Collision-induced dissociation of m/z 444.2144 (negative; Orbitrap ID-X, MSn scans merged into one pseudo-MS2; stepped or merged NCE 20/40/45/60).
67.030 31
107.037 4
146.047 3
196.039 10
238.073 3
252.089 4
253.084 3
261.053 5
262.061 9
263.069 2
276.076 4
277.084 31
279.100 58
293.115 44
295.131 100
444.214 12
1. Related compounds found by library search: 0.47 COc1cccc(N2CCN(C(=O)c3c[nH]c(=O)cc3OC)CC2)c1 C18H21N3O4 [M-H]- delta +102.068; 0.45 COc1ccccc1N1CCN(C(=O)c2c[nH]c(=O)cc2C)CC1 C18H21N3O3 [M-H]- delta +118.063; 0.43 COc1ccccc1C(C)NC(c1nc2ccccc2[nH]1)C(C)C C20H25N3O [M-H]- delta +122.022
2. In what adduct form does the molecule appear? [M-H]-
3. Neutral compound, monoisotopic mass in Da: 445.2226
4. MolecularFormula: C24H27N7O2
5. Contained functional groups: methoxy, aniline nitrogen, benzene ring, piperazine, pyrazole, pyrimidine
6. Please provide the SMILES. COc1cccc(Nc2nc(N3CCN(c4ccccc4OC)CC3)nc3c2cnn3C)c1
